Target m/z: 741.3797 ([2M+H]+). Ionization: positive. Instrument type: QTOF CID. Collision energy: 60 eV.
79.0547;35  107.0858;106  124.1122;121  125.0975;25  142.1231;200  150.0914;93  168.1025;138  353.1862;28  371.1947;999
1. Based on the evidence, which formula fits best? C19H25F3N2O2
2. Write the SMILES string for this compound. C1C2CCC(C(CO)C2)N1C(=O)NCC(Cc1ccccc1)C(F)(F)F
3. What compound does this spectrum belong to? N-(2-benzyl-3,3,3-trifluoropropyl)-6-(hydroxymethyl)-2-azabicyclo[2.2.2]octane-2-carboxamide
